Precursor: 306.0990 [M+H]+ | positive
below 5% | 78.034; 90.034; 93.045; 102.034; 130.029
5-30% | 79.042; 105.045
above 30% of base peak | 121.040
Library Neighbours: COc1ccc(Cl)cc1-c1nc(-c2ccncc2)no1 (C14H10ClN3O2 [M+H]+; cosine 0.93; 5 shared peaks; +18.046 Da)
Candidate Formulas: C16H11N5O2 (+1.5 ppm), C7H20ClN5O4S (-2.4 ppm), C15H16ClN3O2 (-4.5 ppm), C12H17ClFN3O3 (-8.3 ppm); 47 CHNOPSFCl formulas within 10 ppm
Formula: C16H11N5O2
Smiles: c1(-c2noc(-c3ccccc3-c3nnc(C)o3)n2)ccncc1
Name: 4-{5-[2-(5-methyl-1,3,4-oxadiazol-2-yl)phenyl]-1,2,4-oxadiazol-3-yl}pyridine
Instrument: Bruker timsTOF Pro 2
Collision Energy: 60 eV
Ccs: 175.7
